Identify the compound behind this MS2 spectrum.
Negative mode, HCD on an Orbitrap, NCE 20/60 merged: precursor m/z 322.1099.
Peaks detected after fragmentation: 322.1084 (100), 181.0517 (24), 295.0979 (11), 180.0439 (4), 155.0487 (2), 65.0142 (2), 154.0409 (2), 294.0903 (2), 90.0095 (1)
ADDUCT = [M-H]-
NEUTRAL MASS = 323.1171
NEUTRAL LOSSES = CHN (hydrogen cyanide) to 295.0979
FORMULA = C20H13N5
GROUPS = aniline nitrogen, nitrile, benzene ring, pyridine, imidazole
SMILES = Cc1ccc(-c2c(C#N)c(N)n3c(nc4ccccc43)c2C#N)cc1
NAME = iFSP1
